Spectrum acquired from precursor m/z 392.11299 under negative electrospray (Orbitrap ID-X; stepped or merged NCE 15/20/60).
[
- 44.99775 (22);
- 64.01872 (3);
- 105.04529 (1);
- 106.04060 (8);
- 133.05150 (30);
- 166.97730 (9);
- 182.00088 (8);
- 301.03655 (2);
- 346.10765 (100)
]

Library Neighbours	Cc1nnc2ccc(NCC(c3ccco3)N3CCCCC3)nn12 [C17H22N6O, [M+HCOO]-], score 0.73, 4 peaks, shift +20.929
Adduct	[M+HCOO]-
Formula	C16H18ClN5O2
Fragments	346.10765 C16H17ClN5O2-; 182.00088 C8H5ClNO2-; 133.05150 C6H5N4-
Groups	methoxy, benzene ring, aryl chloride
Smiles	O(C)c1cc(CNc2ccc3nc(C)nn3n2)cc(Cl)c1OCC
